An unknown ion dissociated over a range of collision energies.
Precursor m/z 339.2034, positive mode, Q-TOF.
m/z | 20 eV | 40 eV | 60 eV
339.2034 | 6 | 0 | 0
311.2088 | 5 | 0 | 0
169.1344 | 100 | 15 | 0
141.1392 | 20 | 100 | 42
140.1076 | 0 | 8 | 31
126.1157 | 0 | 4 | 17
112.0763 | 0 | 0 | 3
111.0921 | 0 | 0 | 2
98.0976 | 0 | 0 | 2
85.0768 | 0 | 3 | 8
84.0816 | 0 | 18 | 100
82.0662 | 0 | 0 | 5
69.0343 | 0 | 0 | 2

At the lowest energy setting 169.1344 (C9H17N2O+) is the base peak; at the highest, 84.0816 (C5H10N+) is.
{"adduct": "[M+H]+", "fragments": "169.1344 C9H17N2O+, 141.1392 C8H17N2+, 140.1076 C8H14NO+, 126.1157 C7H14N2+, 84.0816 C5H10N+", "formula": "C16H26N4O4", "smiles": "CCN1CCN(Cc2nnc(C3(OC)CCOC3)o2)C(C)(C)C1=O"}
